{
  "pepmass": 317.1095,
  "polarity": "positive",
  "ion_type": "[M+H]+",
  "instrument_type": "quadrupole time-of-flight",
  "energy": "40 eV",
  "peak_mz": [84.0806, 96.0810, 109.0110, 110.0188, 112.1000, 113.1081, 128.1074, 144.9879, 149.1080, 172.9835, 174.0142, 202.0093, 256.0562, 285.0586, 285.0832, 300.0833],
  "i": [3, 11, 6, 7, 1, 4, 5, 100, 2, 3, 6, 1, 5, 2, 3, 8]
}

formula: C14H21ClN2O2S
smiles: COC1CCN(C(=O)C(C)c2ccc(Cl)s2)C(CN)C1
name: 1-[2-(aminomethyl)-4-methoxypiperidin-1-yl]-2-(5-chlorothiophen-2-yl)propan-1-one
